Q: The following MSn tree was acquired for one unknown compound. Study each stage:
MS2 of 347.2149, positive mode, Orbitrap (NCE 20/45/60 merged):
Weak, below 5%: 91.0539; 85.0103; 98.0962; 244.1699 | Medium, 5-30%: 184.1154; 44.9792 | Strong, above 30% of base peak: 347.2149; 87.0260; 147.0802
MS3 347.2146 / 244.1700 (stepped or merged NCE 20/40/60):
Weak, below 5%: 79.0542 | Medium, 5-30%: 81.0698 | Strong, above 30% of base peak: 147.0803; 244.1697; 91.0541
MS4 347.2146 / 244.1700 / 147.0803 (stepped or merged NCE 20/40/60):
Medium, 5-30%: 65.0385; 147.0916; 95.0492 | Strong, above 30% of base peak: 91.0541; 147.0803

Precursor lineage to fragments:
C20H31N2OS+, minus C4H9NS gives C16H22NO+, minus C6H11N gives C10H11O+
{"adduct": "[M+H]+", "formula": "C20H30N2OS", "smiles": "CCCc1ccc(C(=O)NCC2CCN(C3CCSC3)CC2)cc1"}
